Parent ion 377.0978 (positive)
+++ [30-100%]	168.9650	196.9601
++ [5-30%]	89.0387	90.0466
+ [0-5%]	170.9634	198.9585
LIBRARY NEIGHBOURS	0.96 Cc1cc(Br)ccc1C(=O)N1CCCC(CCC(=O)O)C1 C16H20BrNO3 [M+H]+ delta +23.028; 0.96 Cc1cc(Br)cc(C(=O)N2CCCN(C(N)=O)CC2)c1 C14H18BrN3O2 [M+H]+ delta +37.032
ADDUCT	[M+H]+
FORMULA	C17H21BrN4O
FRAGMENTS	196.9601 C8H6BrO+; 168.9650 C7H6Br+; 90.0466 C7H6+; 89.0387 C7H5+
RDBE	9
SMILES	Cc1cc(C(=O)N2CCn3c(CC(C)C)nnc3C2)ccc1Br
INSTRUMENT	Bruker timsTOF Pro 2
COLLISION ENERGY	60 eV
CCS	187.8
